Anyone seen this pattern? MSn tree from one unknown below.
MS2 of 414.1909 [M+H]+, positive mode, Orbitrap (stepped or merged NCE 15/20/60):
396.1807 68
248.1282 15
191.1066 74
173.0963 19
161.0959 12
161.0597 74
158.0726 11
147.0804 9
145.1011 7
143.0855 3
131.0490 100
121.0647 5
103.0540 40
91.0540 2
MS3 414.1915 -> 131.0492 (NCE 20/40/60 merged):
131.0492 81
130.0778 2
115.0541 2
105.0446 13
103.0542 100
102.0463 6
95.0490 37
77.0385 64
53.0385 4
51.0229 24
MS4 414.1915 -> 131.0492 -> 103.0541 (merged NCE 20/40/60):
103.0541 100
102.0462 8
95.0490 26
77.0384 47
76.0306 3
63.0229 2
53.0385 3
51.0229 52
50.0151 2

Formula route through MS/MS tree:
C23H28NO6+ -(C14H21NO5)-> C9H7O+ -(CO)-> C8H7+
Formula	C23H27NO6
Smiles	COc1ccccc1C1(C(=O)NCCC(O)c2ccc3c(c2)OCO3)CCOCC1
